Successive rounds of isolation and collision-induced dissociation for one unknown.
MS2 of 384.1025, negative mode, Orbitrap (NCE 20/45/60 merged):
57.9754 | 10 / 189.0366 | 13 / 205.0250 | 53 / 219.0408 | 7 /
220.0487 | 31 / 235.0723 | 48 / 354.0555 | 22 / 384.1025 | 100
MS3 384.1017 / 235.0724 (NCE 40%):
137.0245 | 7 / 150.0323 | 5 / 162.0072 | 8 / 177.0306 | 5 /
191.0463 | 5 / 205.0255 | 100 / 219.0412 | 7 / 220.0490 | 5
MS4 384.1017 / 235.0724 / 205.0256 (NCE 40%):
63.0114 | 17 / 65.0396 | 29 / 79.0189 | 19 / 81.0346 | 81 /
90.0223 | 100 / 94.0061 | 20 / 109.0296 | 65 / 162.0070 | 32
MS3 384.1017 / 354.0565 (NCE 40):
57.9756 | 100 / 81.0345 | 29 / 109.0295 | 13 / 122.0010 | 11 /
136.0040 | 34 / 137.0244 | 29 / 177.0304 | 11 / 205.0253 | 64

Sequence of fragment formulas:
C19H18N3O4S-, minus C2H6 gives C17H12N3O4S-
Adduct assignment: [M-H]-
Which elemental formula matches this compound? C19H19N3O4S
Can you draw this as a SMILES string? COc1cc(C(=O)Nc2nnc(Cc3ccccc3)s2)cc(OC)c1OC
Known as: N-(5-benzyl-1,3,4-thiadiazol-2-yl)-3,4,5-trimethoxybenzamide
